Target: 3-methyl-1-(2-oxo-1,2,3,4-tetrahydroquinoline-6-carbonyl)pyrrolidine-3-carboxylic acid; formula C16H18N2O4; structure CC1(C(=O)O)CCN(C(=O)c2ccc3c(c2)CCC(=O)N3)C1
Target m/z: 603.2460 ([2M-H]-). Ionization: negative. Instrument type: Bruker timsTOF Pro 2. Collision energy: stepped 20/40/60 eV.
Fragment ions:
#m/z	Abund [%]	Annotation
146.0609	4	C9H8NO-
189.0670	4	C10H9N2O2-
257.1297	30	C15H17N2O2-
301.1194	100	C16H17N2O4-
